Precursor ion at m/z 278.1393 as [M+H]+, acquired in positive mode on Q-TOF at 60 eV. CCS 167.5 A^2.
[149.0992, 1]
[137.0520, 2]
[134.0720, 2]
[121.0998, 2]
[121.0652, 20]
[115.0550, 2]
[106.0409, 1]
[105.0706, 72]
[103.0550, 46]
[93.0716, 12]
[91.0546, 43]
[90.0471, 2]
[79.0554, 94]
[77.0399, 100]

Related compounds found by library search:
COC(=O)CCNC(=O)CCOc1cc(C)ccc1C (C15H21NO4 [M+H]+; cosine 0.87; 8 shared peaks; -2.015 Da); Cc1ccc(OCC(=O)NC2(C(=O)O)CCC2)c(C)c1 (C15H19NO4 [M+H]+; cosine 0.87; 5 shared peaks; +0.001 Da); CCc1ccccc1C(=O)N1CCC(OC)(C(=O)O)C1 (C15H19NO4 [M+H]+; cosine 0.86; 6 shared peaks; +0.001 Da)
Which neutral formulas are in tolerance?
C15H19NO4 (+2.2 ppm), C10H20ClN5O2 (+5.3 ppm), C13H16FN5O (-6.7 ppm), C8H16FN7O3 (+7.8 ppm), C6H18F3N7S (+8.6 ppm); 16 CHNOPSFCl formulas within 10 ppm
Q: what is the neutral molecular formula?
C15H19NO4
Annotated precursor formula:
C15H20NO4+
Write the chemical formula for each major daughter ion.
105.0706 C8H9+; 79.0554 C6H7+; 77.0399 C6H5+
What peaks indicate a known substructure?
91.0546 = benzyl/tropylium, 77.0399 = phenyl
SMILES:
C(=O)(O)C1CC1C(=O)NCc1ccc(C)cc1OCC
Name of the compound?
2-{[(2-ethoxy-4-methylphenyl)methyl]carbamoyl}cyclopropane-1-carboxylic acid
